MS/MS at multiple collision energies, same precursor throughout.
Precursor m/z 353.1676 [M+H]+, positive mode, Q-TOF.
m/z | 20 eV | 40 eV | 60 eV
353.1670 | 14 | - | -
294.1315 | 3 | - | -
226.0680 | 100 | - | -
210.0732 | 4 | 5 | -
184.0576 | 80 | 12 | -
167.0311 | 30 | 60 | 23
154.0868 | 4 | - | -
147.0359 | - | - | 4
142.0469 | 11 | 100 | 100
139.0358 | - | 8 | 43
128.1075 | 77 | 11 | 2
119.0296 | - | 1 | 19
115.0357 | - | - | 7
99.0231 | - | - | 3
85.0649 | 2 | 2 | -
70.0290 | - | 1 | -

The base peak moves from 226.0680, C11H10F2NO2+, at the lowest energy to 142.0469, C7H6F2N+, at the highest.
Question: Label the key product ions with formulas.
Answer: 226.0680 C11H10F2NO2+; 184.0576 C9H8F2NO+; 167.0311 C9H5F2O+; 142.0469 C7H6F2N+; 139.0358 C8H5F2+; 128.1075 C7H14NO+; 119.0296 C8H4F+
Question: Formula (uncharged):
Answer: C18H22F2N2O3
Question: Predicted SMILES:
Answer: CC(=O)NC(CC(=O)N1CCOCC12CCC2)c1ccc(F)cc1F
Question: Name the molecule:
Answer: N-[1-(2,4-difluorophenyl)-3-{8-oxa-5-azaspiro[3.5]nonan-5-yl}-3-oxopropyl]acetamide
